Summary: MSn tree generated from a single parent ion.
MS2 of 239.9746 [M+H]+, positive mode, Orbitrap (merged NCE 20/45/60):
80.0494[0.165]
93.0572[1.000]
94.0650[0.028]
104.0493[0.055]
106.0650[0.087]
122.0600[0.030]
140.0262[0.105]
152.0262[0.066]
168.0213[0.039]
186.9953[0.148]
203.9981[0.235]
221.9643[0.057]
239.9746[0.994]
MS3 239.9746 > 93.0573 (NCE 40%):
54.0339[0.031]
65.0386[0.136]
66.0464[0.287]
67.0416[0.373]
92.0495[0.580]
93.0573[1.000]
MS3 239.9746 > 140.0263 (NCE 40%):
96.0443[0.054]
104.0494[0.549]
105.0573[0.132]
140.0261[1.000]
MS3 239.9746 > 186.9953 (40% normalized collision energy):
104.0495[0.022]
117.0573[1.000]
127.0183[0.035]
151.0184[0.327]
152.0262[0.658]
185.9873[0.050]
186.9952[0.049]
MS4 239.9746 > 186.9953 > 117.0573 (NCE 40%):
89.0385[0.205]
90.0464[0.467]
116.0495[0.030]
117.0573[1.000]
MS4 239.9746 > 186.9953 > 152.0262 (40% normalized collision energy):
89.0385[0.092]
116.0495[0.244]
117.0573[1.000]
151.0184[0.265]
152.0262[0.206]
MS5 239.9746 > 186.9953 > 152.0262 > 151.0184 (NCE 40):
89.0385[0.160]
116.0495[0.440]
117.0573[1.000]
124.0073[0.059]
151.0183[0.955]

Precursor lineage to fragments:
C8H9Cl3NO+ -(C2H2Cl3O)-> C6H7N+
C8H9Cl3NO+ -(CH2Cl2O)-> C7H7ClN+
C8H9Cl3NO+ -(ClH2O)-> C8H7Cl2N+ -(Cl)-> C8H7ClN+ -(H)-> C8H6ClN+
Question: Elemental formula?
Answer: C8H8Cl3NO
Question: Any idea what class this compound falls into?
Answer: Organoheterocyclic compounds / Pyridines and derivatives
Question: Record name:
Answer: PETCM
Question: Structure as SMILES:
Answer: OC(Cc1ccncc1)C(Cl)(Cl)Cl
